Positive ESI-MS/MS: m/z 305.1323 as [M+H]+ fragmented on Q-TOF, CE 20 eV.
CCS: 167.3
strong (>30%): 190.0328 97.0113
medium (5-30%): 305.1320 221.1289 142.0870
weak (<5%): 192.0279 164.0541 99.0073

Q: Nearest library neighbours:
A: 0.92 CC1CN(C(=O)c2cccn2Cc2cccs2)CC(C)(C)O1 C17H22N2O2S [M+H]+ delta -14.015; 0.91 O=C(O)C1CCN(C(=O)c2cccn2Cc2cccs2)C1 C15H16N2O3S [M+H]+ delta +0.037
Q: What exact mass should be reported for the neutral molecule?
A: 304.1245
Q: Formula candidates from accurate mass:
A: C16H20N2O2S (+1.6 ppm), C11H15F3N6O (-3.0 ppm), C10H23Cl2FN4O (+5.7 ppm); 42 CHNOPSFCl formulas within 10 ppm
Q: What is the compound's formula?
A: C16H20N2O2S
Q: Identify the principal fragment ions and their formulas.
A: 221.1289 C12H17N2O2+; 190.0328 C10H8NOS+; 142.0870 C7H12NO2+; 97.0113 C5H5S+
Q: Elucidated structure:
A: CC1(C)CN(C(=O)c2cccn2Cc2cccs2)CCO1
